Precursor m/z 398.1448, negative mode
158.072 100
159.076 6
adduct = [M+HCOO]-
formula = C16H18F3N5O
fragments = 158.072 C9H8N3-
smiles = O=C(Cc1ccc(-n2cnnc2)cc1)NC1CCN(CC(F)(F)F)C1
name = 2-[4-(4H-1,2,4-triazol-4-yl)phenyl]-N-[1-(2,2,2-trifluoroethyl)pyrrolidin-3-yl]acetamide
instrument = Bruker timsTOF Pro 2
collision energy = 40 eV
ccs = 193.4
